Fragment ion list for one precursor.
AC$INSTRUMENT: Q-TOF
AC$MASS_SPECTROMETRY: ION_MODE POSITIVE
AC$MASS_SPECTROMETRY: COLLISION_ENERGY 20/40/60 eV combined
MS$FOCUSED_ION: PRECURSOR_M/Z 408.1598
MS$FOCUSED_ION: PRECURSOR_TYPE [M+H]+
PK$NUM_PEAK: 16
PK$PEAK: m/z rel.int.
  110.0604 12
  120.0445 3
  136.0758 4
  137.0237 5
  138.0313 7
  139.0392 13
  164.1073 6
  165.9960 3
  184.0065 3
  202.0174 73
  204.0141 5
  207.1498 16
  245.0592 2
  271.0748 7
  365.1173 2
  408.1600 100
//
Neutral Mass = 407.1515
Precursor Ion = C19H26N3O5S+
Fragments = 207.1498 C12H19N2O+, 202.0174 C7H8NO4S+, 110.0604 C6H8NO+
Formula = C19H25N3O5S
Rdbe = 9
Groups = amide, aniline nitrogen, sulfonamide, benzene ring, piperazine, furan
Smiles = CCOc1ccccc1N1CCN(C(=O)c2c(C)oc(C)c2S(N)(=O)=O)CC1
